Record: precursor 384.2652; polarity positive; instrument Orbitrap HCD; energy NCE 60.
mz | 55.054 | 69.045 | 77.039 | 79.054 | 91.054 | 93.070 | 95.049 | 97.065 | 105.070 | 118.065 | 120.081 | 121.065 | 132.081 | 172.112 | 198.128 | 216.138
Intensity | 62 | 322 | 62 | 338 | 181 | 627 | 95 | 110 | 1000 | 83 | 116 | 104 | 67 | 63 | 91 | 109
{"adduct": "[M+H]+", "neutral_mass": "383.2573", "formula": "C23H33N3O2", "smiles": "OC1CC(Cn2cccn2)CC1NCc1ccccc1COC1CCCCC1", "name": "rac-(1R,2R)-2-[({2-[(cyclohexyloxy)methyl]phenyl}methyl)amino]-4-[(1H-pyrazol-1-yl)methyl]cyclopentan-1-ol"}
